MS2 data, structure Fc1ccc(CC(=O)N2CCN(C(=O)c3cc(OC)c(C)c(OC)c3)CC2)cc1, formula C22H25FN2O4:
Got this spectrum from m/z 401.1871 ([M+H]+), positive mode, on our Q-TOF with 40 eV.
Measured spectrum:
moz = [179.0709,151.0761,123.0811,91.0548,109.0453,136.0524,93.0705];
intensity = [1000,207,101,90,74,45,24];
Collision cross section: 196.8
